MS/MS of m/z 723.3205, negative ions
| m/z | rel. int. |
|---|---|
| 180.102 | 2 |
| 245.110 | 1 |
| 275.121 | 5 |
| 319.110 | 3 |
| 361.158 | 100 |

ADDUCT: [2M-H]-
FORMULA: C19H23FN2O4
NAME: propan-2-yl 5-({[3-fluoro-4-(hydroxymethyl)phenyl]methyl}carbamoyl)-2,4-dimethyl-1H-pyrrole-3-carboxylate
SMILES: Cc1[nH]c(C(=O)NCc2ccc(CO)c(F)c2)c(C)c1C(=O)OC(C)C
INSTRUMENT: Bruker timsTOF Pro 2
COLLISION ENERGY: stepped 20/40/60 eV
CCS: 258.6
